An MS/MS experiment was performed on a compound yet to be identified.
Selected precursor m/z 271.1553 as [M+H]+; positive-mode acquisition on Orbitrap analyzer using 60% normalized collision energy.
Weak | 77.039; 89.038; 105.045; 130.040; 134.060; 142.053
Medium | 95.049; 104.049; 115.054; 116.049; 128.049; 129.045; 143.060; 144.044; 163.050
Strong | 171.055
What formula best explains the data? C15H18N4O. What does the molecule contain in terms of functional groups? amide; secondary amine; benzene ring; piperazine; pyrazole. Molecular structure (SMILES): c1ccccc1-n1cc(C(=O)N2CCNC(C)C2)cn1.
